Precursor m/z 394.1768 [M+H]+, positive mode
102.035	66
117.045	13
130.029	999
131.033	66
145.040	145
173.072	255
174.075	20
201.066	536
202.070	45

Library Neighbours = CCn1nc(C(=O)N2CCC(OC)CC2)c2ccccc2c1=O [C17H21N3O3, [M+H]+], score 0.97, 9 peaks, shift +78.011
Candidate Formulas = C22H23N3O4 (+1.7 ppm), C20H20FN7O (-4.6 ppm), C18H29ClFNO5 (-5.9 ppm), C14H30F2NO7P (-8.3 ppm); 101 CHNOPSFCl formulas within 10 ppm
Formula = C22H23N3O4
Fragments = 201.066 C11H9N2O2+; 173.072 C10H9N2O+; 145.040 C8H5N2O+; 130.029 C8H4NO+; 102.035 C7H4N+
Smiles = CCc1cccc(C)c1NC(=O)COC(=O)c1nn(CC)c(=O)c2ccccc12
Instrument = Bruker timsTOF Pro 2
Collision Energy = 40 eV
Ccs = 190.5
